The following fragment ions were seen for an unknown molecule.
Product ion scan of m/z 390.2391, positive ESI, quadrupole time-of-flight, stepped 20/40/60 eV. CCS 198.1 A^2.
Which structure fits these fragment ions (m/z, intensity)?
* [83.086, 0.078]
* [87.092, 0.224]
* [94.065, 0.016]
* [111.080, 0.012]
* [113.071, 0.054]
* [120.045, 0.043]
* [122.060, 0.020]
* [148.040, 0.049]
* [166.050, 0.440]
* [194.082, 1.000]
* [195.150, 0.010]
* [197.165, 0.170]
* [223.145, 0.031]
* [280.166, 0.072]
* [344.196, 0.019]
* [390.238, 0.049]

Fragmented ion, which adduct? [M+H]+
So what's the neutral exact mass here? 389.2315
Precursor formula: C21H32N3O4+
Interpreted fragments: 280.166 C14H22N3O3+, 197.165 C11H21N2O+, 194.082 C10H12NO3+, 166.050 C8H8NO3+, 148.040 C8H6NO2+, 113.071 C5H9N2O+, 87.092 C4H11N2+, 83.086 C6H11+
What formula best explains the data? C21H31N3O4
RDBE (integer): 8
Substructures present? ester, amide, piperazine
Structure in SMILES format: CCOC(=O)c1c(C)[nH]c(C(=O)N2CCN(C(=O)CC3CCCC3)CC2)c1C
